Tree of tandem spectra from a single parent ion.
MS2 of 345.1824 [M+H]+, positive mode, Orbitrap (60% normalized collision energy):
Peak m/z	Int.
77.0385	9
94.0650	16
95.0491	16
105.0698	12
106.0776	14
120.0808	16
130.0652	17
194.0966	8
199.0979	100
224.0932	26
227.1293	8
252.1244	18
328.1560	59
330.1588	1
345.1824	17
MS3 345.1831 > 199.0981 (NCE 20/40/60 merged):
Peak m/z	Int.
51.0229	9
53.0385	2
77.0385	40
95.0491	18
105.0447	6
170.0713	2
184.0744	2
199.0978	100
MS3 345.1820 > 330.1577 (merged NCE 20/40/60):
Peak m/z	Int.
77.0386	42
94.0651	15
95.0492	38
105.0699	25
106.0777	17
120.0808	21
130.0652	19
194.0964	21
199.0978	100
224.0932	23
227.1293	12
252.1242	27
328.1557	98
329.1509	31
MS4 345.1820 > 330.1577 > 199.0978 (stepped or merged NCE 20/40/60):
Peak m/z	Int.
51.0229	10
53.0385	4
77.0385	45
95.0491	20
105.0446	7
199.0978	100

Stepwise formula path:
C20H21N6+ -(CH3)-> C19H18N6+
What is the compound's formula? C20H20N6
Translate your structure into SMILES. Cc1ccc(Nc2nc(Nc3ccccc3)c3cnn(C)c3n2)cc1C
